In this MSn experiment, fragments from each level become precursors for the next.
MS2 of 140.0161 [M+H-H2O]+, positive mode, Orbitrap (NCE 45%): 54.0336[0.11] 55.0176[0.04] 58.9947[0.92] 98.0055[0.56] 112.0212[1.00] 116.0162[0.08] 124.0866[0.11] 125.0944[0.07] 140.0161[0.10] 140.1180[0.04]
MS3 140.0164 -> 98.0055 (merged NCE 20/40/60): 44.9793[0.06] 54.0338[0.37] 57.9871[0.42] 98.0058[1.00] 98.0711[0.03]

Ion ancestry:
C6H6NOS+ -(C2H2O)-> C4H4NS+
Formula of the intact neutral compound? C6H7NO2S. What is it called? 3-(2-Thiazolyl)propionic acid. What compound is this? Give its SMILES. C(Cc1nccs1)C(=O)O.
